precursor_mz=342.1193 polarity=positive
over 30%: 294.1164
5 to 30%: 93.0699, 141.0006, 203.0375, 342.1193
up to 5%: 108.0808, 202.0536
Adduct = [M+H]+
Candidate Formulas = C16H23NO3S2 (+0.3 ppm), C10H24N5O2PS2 (+3.3 ppm), C9H21ClN7O3P (-3.5 ppm); 32 CHNOPSFCl formulas within 5 ppm
Formula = C16H23NO3S2
Fragments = 294.1164 C15H20NO3S+, 202.0536 C8H12NO3S+, 141.0006 C6H5O2S+, 93.0699 C7H9+
Neutral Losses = CH4S (methanethiol) to 294.1164
Rdbe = 6
Smiles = CCOc1ccccc1S(=O)(=O)N1C2CCC1CC(SC)C2
Instrument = Orbitrap ID-X
Collision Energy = 20% (normalized)
